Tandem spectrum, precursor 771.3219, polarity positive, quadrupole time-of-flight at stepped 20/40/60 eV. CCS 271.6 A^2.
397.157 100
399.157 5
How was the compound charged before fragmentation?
[2M+Na]+
Identify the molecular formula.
C20H26N2O3S
